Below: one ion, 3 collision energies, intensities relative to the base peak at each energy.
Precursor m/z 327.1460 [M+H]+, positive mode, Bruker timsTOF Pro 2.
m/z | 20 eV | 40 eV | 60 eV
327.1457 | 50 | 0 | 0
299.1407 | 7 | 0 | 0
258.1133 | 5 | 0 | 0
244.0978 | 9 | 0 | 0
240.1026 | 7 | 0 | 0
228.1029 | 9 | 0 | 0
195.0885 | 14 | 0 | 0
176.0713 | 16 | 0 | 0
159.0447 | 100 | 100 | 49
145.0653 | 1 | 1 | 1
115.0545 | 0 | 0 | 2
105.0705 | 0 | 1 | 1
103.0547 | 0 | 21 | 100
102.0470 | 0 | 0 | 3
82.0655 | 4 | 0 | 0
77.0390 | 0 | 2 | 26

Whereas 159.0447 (C10H7O2+) is the most intense fragment under gentle conditions, 103.0547 (C8H7+) prevails under harsh ones.
Main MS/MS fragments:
195.0885 C8H11N4O2+; 176.0713 C10H10NO2+; 159.0447 C10H7O2+; 103.0547 C8H7+; 77.0390 C6H5+
Formula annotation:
C17H18N4O3
Proposed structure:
n1(CC2(O)CCN(C(=O)c3cc4cc(C)ccc4o3)C2)ccnn1
